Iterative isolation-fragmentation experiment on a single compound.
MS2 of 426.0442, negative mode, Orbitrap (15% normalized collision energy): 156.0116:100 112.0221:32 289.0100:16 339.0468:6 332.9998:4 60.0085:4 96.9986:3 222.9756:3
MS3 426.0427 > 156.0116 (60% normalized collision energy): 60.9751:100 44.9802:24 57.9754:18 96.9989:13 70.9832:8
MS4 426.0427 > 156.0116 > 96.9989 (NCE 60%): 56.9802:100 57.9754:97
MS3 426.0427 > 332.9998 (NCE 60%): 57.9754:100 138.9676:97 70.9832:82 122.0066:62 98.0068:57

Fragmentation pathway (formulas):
C16H16N3O7S2- -(C10H10N2O5S)-> C6H6NO2S- -(C2H3O2)-> C4H3NS-
C16H16N3O7S2- -(C2H7NO3)-> C14H9N2O4S2-
What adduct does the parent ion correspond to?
[M-H]-
Formula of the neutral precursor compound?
C16H17N3O7S2
Class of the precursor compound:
Beta lactams
Which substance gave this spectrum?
cefoxitin
Deduced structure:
O=C1N2C(C(=O)O)=C(COC(N)=O)CSC2C1(NC(=O)Cc1cccs1)OC
